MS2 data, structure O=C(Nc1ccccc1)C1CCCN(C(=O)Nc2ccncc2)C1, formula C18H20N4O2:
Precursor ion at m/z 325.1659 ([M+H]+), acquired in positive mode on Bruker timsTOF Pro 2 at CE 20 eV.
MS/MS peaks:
abundant	205.134 [C12H17N2O+]
less abundant	112.076 [C6H10NO+]	121.040 [C6H5N2O+]
